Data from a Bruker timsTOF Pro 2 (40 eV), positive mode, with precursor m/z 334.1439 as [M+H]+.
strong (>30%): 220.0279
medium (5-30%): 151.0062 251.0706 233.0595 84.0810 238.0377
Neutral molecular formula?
C16H20ClN5O
Candidate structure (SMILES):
c1cc(-n2nc(C(=O)N3CCC(NC)CC3)nc2C)ccc1Cl
